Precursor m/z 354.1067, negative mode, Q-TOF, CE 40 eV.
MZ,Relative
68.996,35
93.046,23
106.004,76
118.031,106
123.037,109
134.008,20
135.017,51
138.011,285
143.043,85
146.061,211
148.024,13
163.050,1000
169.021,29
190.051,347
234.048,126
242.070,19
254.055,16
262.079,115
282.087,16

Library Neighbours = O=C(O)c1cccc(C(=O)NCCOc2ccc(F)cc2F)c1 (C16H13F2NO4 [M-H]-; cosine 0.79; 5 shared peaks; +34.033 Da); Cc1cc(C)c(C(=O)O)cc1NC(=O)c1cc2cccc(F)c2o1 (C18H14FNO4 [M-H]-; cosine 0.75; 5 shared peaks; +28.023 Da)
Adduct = [M-H]-
Neutral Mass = 355.1144
Formula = C16H16F3N3O3
Smiles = CCn1ncc(C(=O)Nc2ccc(CCC(=O)O)cc2)c1C(F)(F)F
